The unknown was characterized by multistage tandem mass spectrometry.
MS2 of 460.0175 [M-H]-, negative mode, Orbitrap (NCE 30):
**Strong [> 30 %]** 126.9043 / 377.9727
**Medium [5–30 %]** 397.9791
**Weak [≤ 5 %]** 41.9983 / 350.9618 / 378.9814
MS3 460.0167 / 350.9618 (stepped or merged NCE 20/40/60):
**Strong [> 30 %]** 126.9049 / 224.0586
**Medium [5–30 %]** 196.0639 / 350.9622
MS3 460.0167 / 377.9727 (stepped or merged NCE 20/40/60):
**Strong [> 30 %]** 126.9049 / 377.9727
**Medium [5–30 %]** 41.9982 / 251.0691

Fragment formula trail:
C16H16FIN3O4-, minus C3H8FNO2 gives C13H8IN2O2-
C16H16FIN3O4-, minus C2H7FO2 gives C14H9IN3O2-
formula: C16H17FIN3O4
class: Organoheterocyclic compounds > Pyridines and derivatives > Pyridinecarboxylic acids and derivatives
smiles: Cc1cc(C(=O)NOCCO)c(Nc2ccc(I)cc2F)n(C)c1=O
